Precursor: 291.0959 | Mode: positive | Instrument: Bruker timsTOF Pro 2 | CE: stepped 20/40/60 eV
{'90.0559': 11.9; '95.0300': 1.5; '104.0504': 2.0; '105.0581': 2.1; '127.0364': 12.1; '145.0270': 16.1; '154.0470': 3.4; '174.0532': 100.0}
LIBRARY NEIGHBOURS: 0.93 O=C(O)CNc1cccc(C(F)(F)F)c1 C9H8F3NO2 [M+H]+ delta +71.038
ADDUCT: [M+H]+
FORMULA: C12H13F3N2O3
FRAGMENTS: 174.0532 C8H7F3N+, 145.0270 C7H4F3+, 90.0559 C3H8NO2+
SMILES: COC(=O)CNC(=O)CNc1cccc(C(F)(F)F)c1
